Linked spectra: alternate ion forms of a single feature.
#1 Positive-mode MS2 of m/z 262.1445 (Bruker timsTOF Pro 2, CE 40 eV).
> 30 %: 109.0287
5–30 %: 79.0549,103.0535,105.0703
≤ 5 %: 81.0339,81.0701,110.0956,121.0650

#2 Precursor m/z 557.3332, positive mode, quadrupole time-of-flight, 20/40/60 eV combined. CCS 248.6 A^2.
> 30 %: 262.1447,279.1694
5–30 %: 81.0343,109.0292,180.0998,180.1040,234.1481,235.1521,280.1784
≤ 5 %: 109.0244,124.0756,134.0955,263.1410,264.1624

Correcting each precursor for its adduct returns 278.1638 from 262.1445 as [M+H-NH3]+; 278.1630 from 557.3332 as [2M+H]+.
Question: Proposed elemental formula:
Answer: C15H22N2O3
Question: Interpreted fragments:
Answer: from the [M+H-NH3]+ precursor, 109.0287 C6H5O2+, 105.0703 C8H9+, 79.0549 C6H7+
Question: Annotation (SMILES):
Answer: NCc1ccc(C(=O)N2CCC(C3CCOCC3)C2)o1
